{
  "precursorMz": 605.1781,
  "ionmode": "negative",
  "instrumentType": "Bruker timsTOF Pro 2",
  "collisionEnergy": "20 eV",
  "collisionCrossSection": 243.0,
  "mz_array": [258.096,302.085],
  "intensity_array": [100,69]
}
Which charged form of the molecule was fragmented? [2M-H]-
exact_mass_neutral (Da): 303.0929
Which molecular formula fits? C16H17NO3S
RDBE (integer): 9
Annotated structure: Cc1cscc1C(=O)Nc1ccc(C(C)(C)C(=O)O)cc1
